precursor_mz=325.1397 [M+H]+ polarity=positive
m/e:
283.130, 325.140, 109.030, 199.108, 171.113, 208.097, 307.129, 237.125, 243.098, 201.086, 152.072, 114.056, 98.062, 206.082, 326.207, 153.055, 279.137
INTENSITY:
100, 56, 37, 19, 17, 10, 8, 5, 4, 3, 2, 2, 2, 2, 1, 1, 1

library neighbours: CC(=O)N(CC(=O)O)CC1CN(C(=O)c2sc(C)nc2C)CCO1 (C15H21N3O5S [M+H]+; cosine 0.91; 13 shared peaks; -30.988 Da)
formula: C15H20N2O6
fragments: 307.129 C15H19N2O5+; 283.130 C13H19N2O5+; 243.098 C10H15N2O5+; 237.125 C12H17N2O3+; 208.097 C11H14NO3+; 199.108 C9H15N2O3+; 171.113 C8H15N2O2+; 109.030 C6H5O2+
neutral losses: H2O (water) to 307.129, C2H2O (ketene) to 283.130
smiles: CC(=O)N(CC(=O)O)CC1CN(C(=O)c2ccoc2C)CCO1
instrument: Bruker timsTOF Pro 2
collision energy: 20 eV
ccs: 240.8
